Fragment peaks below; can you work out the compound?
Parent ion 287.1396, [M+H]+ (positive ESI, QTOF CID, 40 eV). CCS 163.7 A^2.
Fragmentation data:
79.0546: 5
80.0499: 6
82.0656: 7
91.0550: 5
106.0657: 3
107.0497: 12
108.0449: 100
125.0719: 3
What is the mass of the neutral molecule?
286.1317
Identify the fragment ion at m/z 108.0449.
C6H6NO+
Which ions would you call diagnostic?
91.0550 = benzyl/tropylium
Which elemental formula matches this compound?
C16H18N2O3
Calculate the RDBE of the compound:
9
Which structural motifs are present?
carboxylic acid, amide, benzene ring
Annotated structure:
CC(C(=O)O)C(NC(=O)c1cccn1C)c1ccccc1
